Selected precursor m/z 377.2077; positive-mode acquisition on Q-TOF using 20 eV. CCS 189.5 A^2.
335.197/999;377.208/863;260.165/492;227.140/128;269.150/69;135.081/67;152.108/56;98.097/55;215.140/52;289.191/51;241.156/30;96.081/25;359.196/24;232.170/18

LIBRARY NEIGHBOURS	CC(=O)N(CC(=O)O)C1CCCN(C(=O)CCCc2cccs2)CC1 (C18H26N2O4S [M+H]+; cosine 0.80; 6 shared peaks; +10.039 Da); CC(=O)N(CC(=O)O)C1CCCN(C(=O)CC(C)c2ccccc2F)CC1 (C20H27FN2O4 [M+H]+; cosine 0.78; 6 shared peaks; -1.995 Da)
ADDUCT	[M+H]+
NEUTRAL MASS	376.1998
CANDIDATE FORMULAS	C11H30F2N8S2 (+0.4 ppm), C20H28N2O5 (+1.6 ppm), C19H33ClO5 (-3.3 ppm), C23H33ClS (+3.4 ppm), C20H28F4O2 (-5.6 ppm); 62 CHNOPSFCl formulas within 10 ppm
FORMULA	C20H28N2O5
SMILES	CC(=O)N(CC(=O)O)C1CCCN(C(=O)C(C)Oc2cccc(C)c2)CC1
